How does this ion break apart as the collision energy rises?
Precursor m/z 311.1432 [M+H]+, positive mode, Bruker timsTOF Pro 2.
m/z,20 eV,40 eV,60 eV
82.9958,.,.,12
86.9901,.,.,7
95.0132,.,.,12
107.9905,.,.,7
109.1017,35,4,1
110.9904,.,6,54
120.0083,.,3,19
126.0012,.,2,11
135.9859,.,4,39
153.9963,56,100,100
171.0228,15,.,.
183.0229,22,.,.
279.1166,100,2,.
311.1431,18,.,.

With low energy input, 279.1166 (C14H19N2O2S+) is the prominent product ion; with high energy input, 153.9963 (C6H4NO2S+) is.
Exercise: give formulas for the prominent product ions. 279.1166 C14H19N2O2S+; 153.9963 C6H4NO2S+; 135.9859 C6H2NOS+; 126.0012 C5H4NOS+; 110.9904 C5H3OS+; 109.1017 C8H13+; 82.9958 C4H3S+
Molecular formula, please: C15H22N2O3S
Putative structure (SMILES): c1(C(N)=O)csc(C(=O)N2CCCC2(CCC)COC)c1
